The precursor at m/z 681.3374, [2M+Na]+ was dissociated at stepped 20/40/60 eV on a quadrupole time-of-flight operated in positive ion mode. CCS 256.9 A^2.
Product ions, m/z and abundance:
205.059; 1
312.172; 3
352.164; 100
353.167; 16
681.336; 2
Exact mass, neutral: 329.1739
Precursor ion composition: C36H46N6NaO6+
Determine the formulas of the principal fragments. 352.164 C18H23N3NaO3+
Which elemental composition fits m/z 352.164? C18H23N3NaO3+
What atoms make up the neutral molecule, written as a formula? C18H23N3O3
What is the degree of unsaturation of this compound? 9
Groups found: amide, alcohol, benzene ring, pyrazole
2D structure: C(c1ccccc1)C(CO)N(C)C(=O)c1nn2c(c1C)OCCC2
Identify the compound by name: N-(1-hydroxy-3-phenylpropan-2-yl)-N,3-dimethyl-5H,6H,7H-pyrazolo[3,2-b][1,3]oxazine-2-carboxamide
